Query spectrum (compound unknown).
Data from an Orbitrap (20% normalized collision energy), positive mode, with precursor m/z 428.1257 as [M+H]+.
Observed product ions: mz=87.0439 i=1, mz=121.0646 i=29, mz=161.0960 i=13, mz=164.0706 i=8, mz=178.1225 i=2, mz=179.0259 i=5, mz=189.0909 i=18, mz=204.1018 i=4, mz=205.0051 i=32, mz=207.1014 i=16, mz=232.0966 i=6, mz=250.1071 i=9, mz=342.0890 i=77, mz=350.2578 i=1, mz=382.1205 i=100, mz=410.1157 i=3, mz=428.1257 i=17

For [M+H]+ the neutral molecule weighs 428.1257 - 1.0073 = 427.1184.
Against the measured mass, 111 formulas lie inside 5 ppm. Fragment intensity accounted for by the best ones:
C22H22NO6P -0.1 ppm, 100%
C23H22ClNO5 -0.5 ppm, 100%
C18H19F2N3O7 -1.6 ppm, 100%
Equally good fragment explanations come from C23H22ClNO5 and C22H22NO6P. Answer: C23H22ClNO5, with -0.5 ppm error and RDBE 13.
Fragment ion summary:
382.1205 C22H21ClNO3+, loss of formic acid (or H2O + CO) (CH2O2)
342.0890 C19H17ClNO3+, loss of C4H6O2
207.1014 C12H15O3+, loss of C11H8ClNO2
205.0051 C11H6ClO2+, loss of C12H17NO3
189.0909 C12H13O2+, loss of C11H10ClNO3
161.0960 C11H13O+, loss of C12H10ClNO4
121.0646 C8H9O+, loss of C15H14ClNO4
Substructure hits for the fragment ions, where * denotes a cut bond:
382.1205 *C(C)(C)Oc1ccc(CCNC(=O)c2ccc(-c3ccc(Cl)cc3)o2)cc1
342.0890 *Oc1ccc(CCNC(=O)c2ccc(-c3ccc(Cl)cc3)o2)cc1
207.1014 *CCc1ccc(OC(C)(C)C(=O)O)cc1
205.0051 *C(=O)c1ccc(-c2ccc(Cl)cc2)o1
Final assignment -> 2-[4-(2-{[5-(4-chlorophenyl)-2-furoyl]amino}ethyl)phenoxy]-2-methylpropanoic acid, C23H22ClNO5, CC(C)(Oc1ccc(CCNC(=O)c2ccc(-c3ccc(Cl)cc3)o2)cc1)C(=O)O
